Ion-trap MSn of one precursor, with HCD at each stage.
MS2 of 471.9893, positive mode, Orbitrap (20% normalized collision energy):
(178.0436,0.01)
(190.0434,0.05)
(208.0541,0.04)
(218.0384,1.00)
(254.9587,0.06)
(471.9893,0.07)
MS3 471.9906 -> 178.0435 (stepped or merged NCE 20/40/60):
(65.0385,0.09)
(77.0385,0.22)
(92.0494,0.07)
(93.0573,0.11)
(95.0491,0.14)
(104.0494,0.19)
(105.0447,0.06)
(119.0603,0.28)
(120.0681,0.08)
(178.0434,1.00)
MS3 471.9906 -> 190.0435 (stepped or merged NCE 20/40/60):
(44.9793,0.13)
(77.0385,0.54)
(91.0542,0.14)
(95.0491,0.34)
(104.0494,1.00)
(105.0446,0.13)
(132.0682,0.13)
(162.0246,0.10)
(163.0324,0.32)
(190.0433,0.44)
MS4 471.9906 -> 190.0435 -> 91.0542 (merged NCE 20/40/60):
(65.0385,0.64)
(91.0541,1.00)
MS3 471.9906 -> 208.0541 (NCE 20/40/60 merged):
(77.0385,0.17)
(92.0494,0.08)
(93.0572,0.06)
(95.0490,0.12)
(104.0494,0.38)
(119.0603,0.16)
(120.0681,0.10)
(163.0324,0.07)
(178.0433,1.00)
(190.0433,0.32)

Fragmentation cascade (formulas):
C19H15BrN5OS2+ -(C11H7BrN2OS)-> C8H8N3S+
C19H15BrN5OS2+ -(C10H7BrN2OS)-> C9H8N3S+
Ion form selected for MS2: [M+H]+. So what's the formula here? C19H14BrN5OS2. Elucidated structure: c1cccc(-n2cnc(SCC(=O)Nc3nc(-c4ccc(Br)cc4)cs3)n2)c1.
